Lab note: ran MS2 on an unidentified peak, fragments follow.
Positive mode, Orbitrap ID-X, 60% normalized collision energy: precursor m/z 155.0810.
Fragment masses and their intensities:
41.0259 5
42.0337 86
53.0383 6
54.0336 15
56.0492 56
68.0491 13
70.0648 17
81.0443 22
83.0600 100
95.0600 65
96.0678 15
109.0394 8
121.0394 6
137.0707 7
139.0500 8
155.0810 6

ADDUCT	[M+H]+
FORMULA	C7H10N2O2
SMILES	OC(=O)c1cnn(C)c1CC
